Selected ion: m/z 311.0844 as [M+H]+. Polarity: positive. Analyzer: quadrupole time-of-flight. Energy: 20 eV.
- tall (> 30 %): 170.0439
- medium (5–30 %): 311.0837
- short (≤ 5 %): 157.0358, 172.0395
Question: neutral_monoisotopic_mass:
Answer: 310.0763
Question: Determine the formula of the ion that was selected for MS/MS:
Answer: C12H15F4N2OS+
Question: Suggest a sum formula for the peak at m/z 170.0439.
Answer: C8H9FNS+
Question: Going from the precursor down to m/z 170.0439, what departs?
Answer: C4H6F3NO
Question: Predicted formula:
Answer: C12H14F4N2OS
Question: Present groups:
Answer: amide; aniline nitrogen; thioether; benzene ring; trifluoromethyl; aryl fluoride
Question: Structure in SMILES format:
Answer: CSc1ccc(NCC(=O)N(C)CC(F)(F)F)cc1F
